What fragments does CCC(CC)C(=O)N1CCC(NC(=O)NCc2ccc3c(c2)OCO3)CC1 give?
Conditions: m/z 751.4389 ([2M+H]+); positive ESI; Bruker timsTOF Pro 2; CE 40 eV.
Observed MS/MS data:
mz = 135.0444; 199.1816; 225.1607; 278.1503; 376.2237
I = 999; 88; 63; 39; 339
ann = C8H7O2+; C11H23N2O+; C12H21N2O2+; C14H20N3O3+; C20H30N3O4+
